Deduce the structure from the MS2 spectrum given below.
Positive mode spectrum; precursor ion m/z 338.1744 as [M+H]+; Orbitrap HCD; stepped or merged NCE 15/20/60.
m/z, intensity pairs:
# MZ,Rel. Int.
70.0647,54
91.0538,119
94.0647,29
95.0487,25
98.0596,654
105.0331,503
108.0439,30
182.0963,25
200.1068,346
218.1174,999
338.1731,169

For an [M+H]+ ion, the uncharged species has mass 338.1744 - 1.0073 = 337.1671 Da.
5 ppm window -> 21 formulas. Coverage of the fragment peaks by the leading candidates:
C15H24N5O2P +1.1 ppm, 100%
C21H23NO3 -2.0 ppm, 100%
C14H20FN7O2 +2.6 ppm, 100%
C14H23N7OS -4.0 ppm, 100%
Coverage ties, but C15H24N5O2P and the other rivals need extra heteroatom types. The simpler C21H23NO3 is right (-2.0 ppm; RDBE 11).
Taking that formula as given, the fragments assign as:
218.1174 C13H16NO2+, loss of C8H8O
200.1068 C13H14NO+, loss of C8H10O2
105.0331 C7H5O+, loss of C14H19NO2; benzoyl
98.0596 C5H8NO+, loss of C16H16O2
91.0538 C7H7+, loss of C14H17NO3
70.0647 C4H8N+, loss of C17H16O3; pyrrolinium (proline/pyrrolidine immonium)
Identified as CN1C(CC(=O)c2ccccc2)CC(O)C1CC(=O)c1ccccc1 (molecular formula C21H23NO3).
